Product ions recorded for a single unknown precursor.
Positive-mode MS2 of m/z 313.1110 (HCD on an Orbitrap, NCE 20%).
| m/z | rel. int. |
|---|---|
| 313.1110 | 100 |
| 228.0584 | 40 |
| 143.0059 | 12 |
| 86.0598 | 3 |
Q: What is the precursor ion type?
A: [M+H]+
Q: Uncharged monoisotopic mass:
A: 312.1041
Q: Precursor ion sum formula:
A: C15H19ClFN2O2+
Q: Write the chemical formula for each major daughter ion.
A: 228.0584 C11H12ClFNO+, 143.0059 C7H5ClF+, 86.0598 C4H8NO+
Q: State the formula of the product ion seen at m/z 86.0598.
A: C4H8NO+
Q: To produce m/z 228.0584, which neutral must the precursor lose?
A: C4H7NO
Q: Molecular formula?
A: C15H18ClFN2O2
Q: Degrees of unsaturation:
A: 7
Q: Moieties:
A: amide, tertiary amine, benzene ring, morpholine, aryl fluoride, aryl chloride
Q: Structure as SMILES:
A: O=C(NC1CC1)C1CN(Cc2c(F)cccc2Cl)CCO1
Q: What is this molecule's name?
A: 4-[(2-chloro-6-fluorophenyl)methyl]-N-cyclopropylmorpholine-2-carboxamide
